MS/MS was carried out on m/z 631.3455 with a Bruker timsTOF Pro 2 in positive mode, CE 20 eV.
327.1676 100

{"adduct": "[2M+Na]+", "neutral_mass": "304.1787", "formula": "C17H24N2O3", "precursor_ion": "C34H48N4NaO6+", "fragments": "327.1676 C17H24N2NaO3+"}
